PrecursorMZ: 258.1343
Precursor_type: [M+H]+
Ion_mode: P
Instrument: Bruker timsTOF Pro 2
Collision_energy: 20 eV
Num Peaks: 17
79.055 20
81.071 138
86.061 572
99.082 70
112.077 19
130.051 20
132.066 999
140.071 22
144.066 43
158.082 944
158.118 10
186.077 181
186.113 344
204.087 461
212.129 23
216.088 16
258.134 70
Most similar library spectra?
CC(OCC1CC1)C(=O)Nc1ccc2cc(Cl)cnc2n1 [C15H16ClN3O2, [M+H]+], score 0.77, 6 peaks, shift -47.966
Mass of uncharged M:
257.1263
Candidate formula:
C12H19NO5
Any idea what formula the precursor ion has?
C12H20NO5+
Peak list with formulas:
204.087 C8H14NO5+; 186.113 C9H16NO3+; 158.082 C7H12NO3+; 132.066 C5H10NO3+; 86.061 C4H8NO+
Rings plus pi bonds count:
4
Candidate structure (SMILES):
CC(OCC1CC1)C(=O)N1CCOCC1C(=O)O
Compound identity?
4-[2-(cyclopropylmethoxy)propanoyl]morpholine-3-carboxylic acid
